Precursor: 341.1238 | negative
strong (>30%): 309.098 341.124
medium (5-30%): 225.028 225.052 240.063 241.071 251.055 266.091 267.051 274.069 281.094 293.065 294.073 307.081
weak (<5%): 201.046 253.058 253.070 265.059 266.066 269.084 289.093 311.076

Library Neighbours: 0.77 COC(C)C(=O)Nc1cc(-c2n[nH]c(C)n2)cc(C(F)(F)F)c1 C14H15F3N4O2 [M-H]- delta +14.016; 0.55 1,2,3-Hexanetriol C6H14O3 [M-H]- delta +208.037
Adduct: [M-H]-
Formula: C15H17F3N4O2
Fragments: 309.098 C14H12F3N4O-; 307.081 C14H10F3N4O-; 267.051 C11H6F3N4O-; 251.055 C11H6F3N4-; 241.071 C10H8F3N4-
Neutral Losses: CH4O (methanol) to 309.098
Rdbe: 8
Smiles: COC(C)(C)C(=O)Nc1cc(-c2n[nH]c(C)n2)cc(C(F)(F)F)c1
Instrument: Bruker timsTOF Pro 2
Collision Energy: 40 eV
Ccs: 187.7
